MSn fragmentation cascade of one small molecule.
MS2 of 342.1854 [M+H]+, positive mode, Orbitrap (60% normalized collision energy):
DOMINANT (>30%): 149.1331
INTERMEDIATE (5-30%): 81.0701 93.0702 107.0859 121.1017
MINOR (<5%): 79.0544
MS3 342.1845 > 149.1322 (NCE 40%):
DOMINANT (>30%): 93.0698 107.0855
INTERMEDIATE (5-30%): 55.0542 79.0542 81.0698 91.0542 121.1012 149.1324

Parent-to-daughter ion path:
C16H28N3O3S+ -(C5H11N3O3S)-> C11H17+
- Best-fit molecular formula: C16H27N3O3S
- Propose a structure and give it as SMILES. CC12CC3CC(C1)CC(C(=O)N1CCN(S(N)(=O)=O)CC1)(C3)C2
- Common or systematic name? 4-(3-methyladamantane-1-carbonyl)piperazine-1-sulfonamide
